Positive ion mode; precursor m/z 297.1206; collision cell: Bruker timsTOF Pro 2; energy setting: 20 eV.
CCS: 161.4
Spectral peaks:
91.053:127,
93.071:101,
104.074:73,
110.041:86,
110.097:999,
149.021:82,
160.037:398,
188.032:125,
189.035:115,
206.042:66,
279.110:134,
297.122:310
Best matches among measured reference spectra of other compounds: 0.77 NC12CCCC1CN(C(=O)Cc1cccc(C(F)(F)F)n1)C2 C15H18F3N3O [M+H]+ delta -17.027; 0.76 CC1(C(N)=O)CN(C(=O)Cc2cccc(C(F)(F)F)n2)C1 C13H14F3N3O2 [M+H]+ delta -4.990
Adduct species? [M+H-NH3]+
Formulas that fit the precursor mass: C14H29Cl2NS (+0.3 ppm), C15H18F3N3O (-1.0 ppm), C11H25FN3O2PS (+3.1 ppm), C12H20ClN7O (-6.1 ppm); 34 CHNOPSFCl formulas within 10 ppm
Which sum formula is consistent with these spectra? C15H18F3N3O
Identify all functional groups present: amide, primary amine, pyridine, trifluoromethyl
Structure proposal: NC1CC(NC(=O)Cc2cccc(C(F)(F)F)n2)C12CCC2
State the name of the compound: N-{3-aminospiro[3.3]heptan-1-yl}-2-[6-(trifluoromethyl)pyridin-2-yl]acetamide
